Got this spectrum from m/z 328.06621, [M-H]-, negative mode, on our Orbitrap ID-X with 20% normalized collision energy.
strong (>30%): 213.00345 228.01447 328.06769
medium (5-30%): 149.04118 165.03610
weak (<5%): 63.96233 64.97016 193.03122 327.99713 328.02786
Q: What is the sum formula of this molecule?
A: C14H16FNO5S
Q: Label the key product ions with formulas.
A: 228.01447 C9H7FNO3S-; 213.00345 C9H6FO3S-; 149.04118 C9H6FO-; 64.97016 HO2S-; 63.96233 O2S-
Q: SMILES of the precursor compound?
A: Cc1c(S(=O)(=O)NC(C(=O)O)C(C)C)oc2ccc(F)cc12
